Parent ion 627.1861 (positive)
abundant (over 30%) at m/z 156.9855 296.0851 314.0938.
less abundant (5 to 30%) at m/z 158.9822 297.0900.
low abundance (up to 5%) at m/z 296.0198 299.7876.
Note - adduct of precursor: [2M+H]+. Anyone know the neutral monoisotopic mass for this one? 313.0881. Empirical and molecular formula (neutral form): C15H17ClFNO3. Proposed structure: O=C(O)CCC1CCCN(C(=O)c2ccc(Cl)cc2F)C1. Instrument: Bruker timsTOF Pro 2. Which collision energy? 40 eV. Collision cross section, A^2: 229.9.
